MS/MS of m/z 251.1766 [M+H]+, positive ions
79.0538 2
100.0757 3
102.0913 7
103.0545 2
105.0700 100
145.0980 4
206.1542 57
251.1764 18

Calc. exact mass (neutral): 250.1681. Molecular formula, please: C14H22N2O2. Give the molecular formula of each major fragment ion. 206.1542 C13H20NO+, 145.0980 C6H13N2O2+, 105.0700 C8H9+, 102.0913 C5H12NO+. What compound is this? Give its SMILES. COCCN(Cc1cccc(C)c1)C(C)C(N)=O. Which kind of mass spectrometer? Bruker timsTOF Pro 2. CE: 20 eV.
